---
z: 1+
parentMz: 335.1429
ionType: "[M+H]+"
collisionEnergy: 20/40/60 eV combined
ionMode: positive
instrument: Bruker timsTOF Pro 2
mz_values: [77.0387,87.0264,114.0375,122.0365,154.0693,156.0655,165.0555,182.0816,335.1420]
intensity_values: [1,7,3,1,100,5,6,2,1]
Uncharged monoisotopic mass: 334.1351. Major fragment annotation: 165.0555 C9H9O3+; 154.0693 C8H12NS+. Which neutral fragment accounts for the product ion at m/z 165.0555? C8H14N2S. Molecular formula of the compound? C17H22N2O3S. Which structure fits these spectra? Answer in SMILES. O=C(NC(C)(C)c1nc(C)c(C)s1)c1cc(OC)ccc1OC.
